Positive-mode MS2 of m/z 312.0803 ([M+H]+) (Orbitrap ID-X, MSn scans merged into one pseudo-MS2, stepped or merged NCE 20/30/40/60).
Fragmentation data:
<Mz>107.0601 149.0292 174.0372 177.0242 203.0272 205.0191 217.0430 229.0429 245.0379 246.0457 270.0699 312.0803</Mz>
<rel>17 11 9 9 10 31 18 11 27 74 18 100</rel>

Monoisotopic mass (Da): 311.0728. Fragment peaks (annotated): 246.0457 C12H10N2O2S+; 245.0379 C12H9N2O2S+; 217.0430 C11H9N2OS+. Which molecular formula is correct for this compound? C16H13N3O2S. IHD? 12. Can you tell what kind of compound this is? Thienopyrimidines. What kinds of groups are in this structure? furan; thiophene; pyrimidine. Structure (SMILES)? Cc1ccc(-c2csc3nc(C)n(-n4cccc4)c(=O)c23)o1.
